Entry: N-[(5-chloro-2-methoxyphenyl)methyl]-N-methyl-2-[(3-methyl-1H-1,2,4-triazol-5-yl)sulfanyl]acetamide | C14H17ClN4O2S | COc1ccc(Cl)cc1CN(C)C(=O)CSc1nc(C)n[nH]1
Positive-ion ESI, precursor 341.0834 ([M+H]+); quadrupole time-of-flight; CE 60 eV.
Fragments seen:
89.0393 [21.0] C7H5+; 91.0548 [4.9] C7H7+; 99.0007 [15.5] C3H3N2S+; 125.0157 [100.0] C7H6Cl+; 127.0315 [2.8] C7H8Cl+; 128.0287 [2.8]; 155.0269 [4.2]
CCS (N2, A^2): 179.0
